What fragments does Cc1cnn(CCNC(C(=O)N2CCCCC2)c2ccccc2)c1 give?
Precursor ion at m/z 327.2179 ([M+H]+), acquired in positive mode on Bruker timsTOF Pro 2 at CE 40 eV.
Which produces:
132.081; 100 [C9H10N+] / 174.128; 57 [C12H16N+] / 105.070; 41 [C8H9+] / 214.135; 8 [C13H16N3+] / 109.076; 4 [C6H9N2+] /
91.055; 4 [C7H7+] / 84.081; 3 [C5H10N+]
CCS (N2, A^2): 181.6
